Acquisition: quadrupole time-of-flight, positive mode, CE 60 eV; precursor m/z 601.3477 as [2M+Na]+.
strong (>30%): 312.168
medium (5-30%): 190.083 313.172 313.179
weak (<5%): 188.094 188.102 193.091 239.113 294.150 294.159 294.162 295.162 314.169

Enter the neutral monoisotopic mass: 289.1790
Formula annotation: C16H23N3O2
Key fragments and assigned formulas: 312.168 C16H23N3NaO2+
